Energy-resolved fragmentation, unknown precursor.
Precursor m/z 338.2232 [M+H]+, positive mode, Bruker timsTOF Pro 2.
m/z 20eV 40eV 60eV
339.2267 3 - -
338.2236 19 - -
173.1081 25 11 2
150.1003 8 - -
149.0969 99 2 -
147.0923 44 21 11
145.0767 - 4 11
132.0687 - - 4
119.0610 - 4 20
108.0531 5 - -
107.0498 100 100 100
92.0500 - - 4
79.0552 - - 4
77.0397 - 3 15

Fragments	173.1081 C11H13N2+, 149.0969 C10H13O+, 147.0923 C9H11N2+, 145.0767 C9H9N2+, 119.0610 C7H7N2+, 107.0498 C7H7O+, 77.0397 C6H5+
Formula	C21H27N3O
Smiles	c12ccccc1nc(C(C)NCc1ccc(OC(C)C)cc1)n2CC
